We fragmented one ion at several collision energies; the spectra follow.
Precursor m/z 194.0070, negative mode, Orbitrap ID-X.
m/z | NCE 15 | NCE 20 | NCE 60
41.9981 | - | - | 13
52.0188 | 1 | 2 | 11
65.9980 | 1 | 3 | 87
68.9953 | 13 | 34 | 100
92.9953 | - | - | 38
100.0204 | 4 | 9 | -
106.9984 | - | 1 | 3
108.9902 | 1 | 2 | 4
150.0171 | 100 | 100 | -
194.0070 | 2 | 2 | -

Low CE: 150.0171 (C5H3F3NO-) most intense. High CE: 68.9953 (CF3-) most intense.
{"adduct": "[M-H]-", "fragments": "150.0171 C5H3F3NO-, 68.9953 CF3-, 65.9980 C3NO-, 52.0188 C3H2N-", "formula": "C6H4F3NO3", "smiles": "Cc1noc(C(F)(F)F)c1C(=O)O"}
